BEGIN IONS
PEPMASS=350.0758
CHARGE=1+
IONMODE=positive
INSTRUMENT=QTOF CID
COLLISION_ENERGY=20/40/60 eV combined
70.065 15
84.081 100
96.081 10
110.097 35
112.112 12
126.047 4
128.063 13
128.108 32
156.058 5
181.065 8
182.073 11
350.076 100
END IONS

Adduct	[M+H]+
Formula	C17H20BrNO2
Smiles	OC(COc1ccc2cc(Br)ccc2c1)CN1CCCC1
